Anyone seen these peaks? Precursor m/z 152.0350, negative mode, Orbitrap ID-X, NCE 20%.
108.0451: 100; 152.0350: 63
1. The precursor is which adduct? [M-H]-
2. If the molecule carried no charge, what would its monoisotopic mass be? 153.0426
3. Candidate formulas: C5H9F2NS (-0.7 ppm), C7H7NO3 (-2.1 ppm)
4. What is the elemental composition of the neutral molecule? C7H7NO3
5. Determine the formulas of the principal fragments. 108.0451 C6H6NO-
6. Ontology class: Benzoic acids and derivatives
7. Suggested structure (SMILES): Nc1ccc(C(=O)O)c(O)c1
8. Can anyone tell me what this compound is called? 4-Aminosalicylic acid
